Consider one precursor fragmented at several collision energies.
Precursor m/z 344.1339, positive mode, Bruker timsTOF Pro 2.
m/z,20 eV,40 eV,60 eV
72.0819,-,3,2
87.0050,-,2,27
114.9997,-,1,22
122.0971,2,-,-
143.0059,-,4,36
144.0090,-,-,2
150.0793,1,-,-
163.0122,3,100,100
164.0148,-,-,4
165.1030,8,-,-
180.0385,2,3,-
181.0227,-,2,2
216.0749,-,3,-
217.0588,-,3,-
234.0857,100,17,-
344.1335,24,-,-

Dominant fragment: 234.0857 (C9H11F3N3O+) at low energy, 163.0122 (C5H2F3N2O+) at high energy.
State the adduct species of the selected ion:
[M+H]+
What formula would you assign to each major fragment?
234.0857 C9H11F3N3O+; 163.0122 C5H2F3N2O+
Formula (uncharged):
C14H16F3N5O2
Suggested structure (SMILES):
CC(C)C(NC(=O)c1cc(C(F)(F)F)n[nH]1)c1nc(C2CC2)no1
